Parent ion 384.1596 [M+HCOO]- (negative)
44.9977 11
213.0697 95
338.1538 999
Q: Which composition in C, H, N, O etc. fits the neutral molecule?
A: C16H25N3O3S
Q: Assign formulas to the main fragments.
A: 338.1538 C16H24N3O3S-; 213.0697 C9H13N2O2S-
Q: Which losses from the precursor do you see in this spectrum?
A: CH2O2 (formic acid from the adduct) to 338.1538
Q: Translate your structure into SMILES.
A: CC(C)NS(=O)(=O)c1ccc(NC(=O)NC2CCCCC2)cc1
Q: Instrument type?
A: Orbitrap ID-X
Q: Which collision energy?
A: NCE 15%
